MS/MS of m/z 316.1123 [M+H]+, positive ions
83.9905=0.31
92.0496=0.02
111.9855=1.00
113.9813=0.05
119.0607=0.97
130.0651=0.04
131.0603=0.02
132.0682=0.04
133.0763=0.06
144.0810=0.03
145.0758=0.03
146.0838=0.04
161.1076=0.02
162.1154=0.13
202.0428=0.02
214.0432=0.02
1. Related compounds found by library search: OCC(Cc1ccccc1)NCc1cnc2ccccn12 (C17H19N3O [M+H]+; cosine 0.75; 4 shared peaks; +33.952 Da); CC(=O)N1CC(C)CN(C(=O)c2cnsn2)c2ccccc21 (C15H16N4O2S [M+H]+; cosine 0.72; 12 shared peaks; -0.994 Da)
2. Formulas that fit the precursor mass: C16H17N3O2S (+2.8 ppm), C8H22ClN7S2 (-5.2 ppm), C13H18F5NS (-9.5 ppm); 49 CHNOPSFCl formulas within 10 ppm
3. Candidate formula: C16H17N3O2S
4. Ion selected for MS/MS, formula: C16H18N3O2S+
5. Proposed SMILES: CC(=O)N1CC(C)CN(C(=O)c2cscn2)c2ccccc21
6. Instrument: Bruker timsTOF Pro 2
7. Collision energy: 60 eV
8. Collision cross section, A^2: 164.7
